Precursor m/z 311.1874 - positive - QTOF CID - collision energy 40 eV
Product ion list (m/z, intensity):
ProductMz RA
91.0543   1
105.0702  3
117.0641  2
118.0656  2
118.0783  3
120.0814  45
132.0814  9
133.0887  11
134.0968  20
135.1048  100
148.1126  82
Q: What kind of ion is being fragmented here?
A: [M+H]+
Q: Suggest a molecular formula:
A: C18H22N4O
Q: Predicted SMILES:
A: Cc1ccc(N(C)Cc2cc(-c3cnn(C)c3C)no2)c(C)c1
